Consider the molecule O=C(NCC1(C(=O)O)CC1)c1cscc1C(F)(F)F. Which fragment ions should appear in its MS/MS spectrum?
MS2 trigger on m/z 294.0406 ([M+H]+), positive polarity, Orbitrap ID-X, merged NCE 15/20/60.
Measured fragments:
strong (>30%): 178.977 [C6H2F3OS+] 276.030 [C11H9F3NO2S+]
medium (5-30%): 101.039 150.982 [C5H2F3S+] 294.041 [C11H11F3NO3S+]
weak (<5%): 53.038 [C4H5+]
